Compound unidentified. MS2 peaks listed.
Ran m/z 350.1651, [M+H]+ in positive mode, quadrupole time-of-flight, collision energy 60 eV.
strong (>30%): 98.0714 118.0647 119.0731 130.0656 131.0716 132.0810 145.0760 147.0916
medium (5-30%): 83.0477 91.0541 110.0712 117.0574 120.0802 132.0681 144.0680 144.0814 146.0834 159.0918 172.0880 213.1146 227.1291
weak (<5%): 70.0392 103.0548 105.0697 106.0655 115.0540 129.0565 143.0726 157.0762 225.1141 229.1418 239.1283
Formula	C16H23N5O2S
Smiles	CCc1nc(CNc2cccc3c2CCN(S(=O)(=O)CC)C3)n[nH]1
